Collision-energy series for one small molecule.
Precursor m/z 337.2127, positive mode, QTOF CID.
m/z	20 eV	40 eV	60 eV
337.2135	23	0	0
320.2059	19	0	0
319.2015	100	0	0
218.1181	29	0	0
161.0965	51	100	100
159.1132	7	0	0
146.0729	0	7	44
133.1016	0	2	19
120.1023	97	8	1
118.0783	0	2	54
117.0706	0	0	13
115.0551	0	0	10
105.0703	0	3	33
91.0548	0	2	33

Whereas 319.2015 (C18H27N2O3+) is the most intense fragment under gentle conditions, 161.0965 (C11H13O+) prevails under harsh ones.
{"adduct": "[M+H]+", "fragments": "319.2015 C18H27N2O3+; 218.1181 C13H16NO2+; 161.0965 C11H13O+; 146.0729 C10H10O+; 133.1016 C10H13+; 120.1023 C5H14NO2+; 118.0783 C9H10+; 117.0706 C9H9+", "formula": "C18H28N2O4", "smiles": "CC(CO)(CO)CNC(=O)CNC(=O)c1ccc(C(C)(C)C)cc1"}
